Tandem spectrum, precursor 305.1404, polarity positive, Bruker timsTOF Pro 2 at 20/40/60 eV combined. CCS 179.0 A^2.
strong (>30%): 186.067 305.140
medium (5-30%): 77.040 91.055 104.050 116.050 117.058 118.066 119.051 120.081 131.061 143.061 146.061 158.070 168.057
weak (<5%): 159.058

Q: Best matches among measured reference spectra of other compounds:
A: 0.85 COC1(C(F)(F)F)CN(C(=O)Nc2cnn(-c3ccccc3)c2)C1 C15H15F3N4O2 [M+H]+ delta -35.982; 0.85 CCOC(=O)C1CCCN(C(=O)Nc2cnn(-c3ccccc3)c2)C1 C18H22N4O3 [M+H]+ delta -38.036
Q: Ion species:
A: [M+H]+
Q: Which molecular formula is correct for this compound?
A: C18H16N4O
Q: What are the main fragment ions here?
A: 186.067 C10H8N3O+; 146.061 C9H8NO+; 143.061 C9H7N2+; 131.061 C8H7N2+; 120.081 C8H10N+; 118.066 C8H8N+; 116.050 C8H6N+; 91.055 C7H7+
Q: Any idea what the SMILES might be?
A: O=C(Nc1cnn(-c2ccccc2)c1)N1Cc2ccccc2C1
